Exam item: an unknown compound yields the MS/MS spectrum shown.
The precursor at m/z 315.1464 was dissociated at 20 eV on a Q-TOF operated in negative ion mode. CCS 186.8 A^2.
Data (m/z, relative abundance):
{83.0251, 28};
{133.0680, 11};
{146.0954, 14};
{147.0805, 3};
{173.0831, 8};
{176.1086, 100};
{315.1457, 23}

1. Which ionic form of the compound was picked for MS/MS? [M-H]-
2. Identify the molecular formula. C16H20N4O3
3. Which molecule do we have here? N-[(4-methyl-1,2,5-oxadiazol-3-yl)methyl]-2-(2-methylphenyl)morpholine-4-carboxamide
4. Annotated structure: Cc1ccccc1C1CN(C(=O)NCc2nonc2C)CCO1
